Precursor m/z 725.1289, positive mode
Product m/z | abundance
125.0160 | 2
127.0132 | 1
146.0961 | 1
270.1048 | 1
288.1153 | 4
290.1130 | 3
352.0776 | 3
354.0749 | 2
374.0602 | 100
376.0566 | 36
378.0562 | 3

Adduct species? [2M+Na]+. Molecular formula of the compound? C17H18ClNO3S. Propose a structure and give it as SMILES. O=S(=O)(Cc1ccccc1Cl)N1CCc2ccccc2C1CO. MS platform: Bruker timsTOF Pro 2. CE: 20/40/60 eV combined. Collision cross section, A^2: 255.5.
